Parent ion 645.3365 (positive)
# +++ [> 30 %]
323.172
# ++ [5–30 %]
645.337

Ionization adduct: [2M+H]+. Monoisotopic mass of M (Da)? 322.1641. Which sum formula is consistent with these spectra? C15H22N4O4. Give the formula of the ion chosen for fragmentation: C30H45N8O8+. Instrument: Bruker timsTOF Pro 2. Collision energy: 20 eV. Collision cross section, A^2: 237.6.
